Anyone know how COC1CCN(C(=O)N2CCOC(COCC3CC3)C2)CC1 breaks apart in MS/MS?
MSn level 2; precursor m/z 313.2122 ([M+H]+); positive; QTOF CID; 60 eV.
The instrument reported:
Tall, 30-100%: 70.030 70.066 71.050 82.066 83.073 88.040 114.055 142.086
